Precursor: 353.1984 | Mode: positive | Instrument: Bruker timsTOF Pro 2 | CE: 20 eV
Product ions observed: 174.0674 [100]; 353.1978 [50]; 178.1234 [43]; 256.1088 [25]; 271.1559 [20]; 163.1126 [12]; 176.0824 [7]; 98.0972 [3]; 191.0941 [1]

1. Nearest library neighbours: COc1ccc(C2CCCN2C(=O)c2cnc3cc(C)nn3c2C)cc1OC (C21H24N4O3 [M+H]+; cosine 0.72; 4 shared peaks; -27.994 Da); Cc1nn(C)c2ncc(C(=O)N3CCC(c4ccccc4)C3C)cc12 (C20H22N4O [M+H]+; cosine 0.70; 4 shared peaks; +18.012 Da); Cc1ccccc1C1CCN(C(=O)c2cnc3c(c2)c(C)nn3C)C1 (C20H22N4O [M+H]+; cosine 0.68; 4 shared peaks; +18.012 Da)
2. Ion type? [M+H]+
3. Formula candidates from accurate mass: C16H32O6S (-2.4 ppm), C20H24N4O2 (+3.4 ppm), C16H29FO7 (+4.0 ppm); 37 CHNOPSFCl formulas within 10 ppm
4. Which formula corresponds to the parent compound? C20H24N4O2
5. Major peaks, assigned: 271.1559 C15H19N4O+; 178.1234 C11H16NO+; 174.0674 C9H8N3O+
6. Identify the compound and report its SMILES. c1(C)nn(C)c2ncc(C(=O)N3CCC(C)CC3c3ccc(C)o3)cc12
